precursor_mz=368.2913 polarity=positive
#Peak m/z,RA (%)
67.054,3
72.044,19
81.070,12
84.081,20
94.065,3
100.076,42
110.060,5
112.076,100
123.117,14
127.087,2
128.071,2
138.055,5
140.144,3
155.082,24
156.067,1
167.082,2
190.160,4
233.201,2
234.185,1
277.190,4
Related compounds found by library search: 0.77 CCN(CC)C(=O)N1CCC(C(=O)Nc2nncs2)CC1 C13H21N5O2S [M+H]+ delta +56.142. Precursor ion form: [M+H]+. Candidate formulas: C20H37N3O3 (+1.4 ppm), C18H34FN7 (-5.3 ppm), C15H35F2N7O (-8.4 ppm); 14 CHNOPSFCl formulas within 10 ppm. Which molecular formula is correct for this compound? C20H37N3O3. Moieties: amide, alcohol, urea, piperidine. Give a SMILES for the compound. CCN(CC)C(=O)N1CCC(C(=O)NCC(C)(O)C2CCCCC2)CC1. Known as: N4-(2-cyclohexyl-2-hydroxypropyl)-N1,N1-diethylpiperidine-1,4-dicarboxamide. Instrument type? Bruker timsTOF Pro 2. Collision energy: 40 eV. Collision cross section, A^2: 195.0.
